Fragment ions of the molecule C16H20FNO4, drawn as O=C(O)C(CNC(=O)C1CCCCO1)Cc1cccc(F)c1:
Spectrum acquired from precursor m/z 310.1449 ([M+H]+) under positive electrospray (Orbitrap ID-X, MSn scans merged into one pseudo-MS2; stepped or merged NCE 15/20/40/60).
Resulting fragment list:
  57.070(160)
  67.054(167)
  85.065(999)
  109.045(109)
  115.054(311)
  130.086(846)
  133.045(117)
  135.060(608)
  163.055(475)
  180.082(136)
  292.134(585)
  310.145(172)
